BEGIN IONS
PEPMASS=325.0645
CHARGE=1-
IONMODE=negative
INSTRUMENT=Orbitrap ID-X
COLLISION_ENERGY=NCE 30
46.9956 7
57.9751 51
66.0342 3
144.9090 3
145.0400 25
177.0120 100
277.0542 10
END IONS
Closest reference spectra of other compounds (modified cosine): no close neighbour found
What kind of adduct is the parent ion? [M-H]-
Candidate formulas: C10H17ClFN4O3P (+2.1 ppm), C17H14N2O3S (-2.3 ppm), C7H15ClF4N6S (+4.4 ppm); 44 CHNOPSFCl formulas within 5 ppm
Formula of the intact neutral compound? C17H14N2O3S
Q: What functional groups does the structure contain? ketone, phenol, thioether, benzene ring
Molecular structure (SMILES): C(Sc1nnc(-c2ccccc2)o1)C(=O)c1cc(C)ccc1O
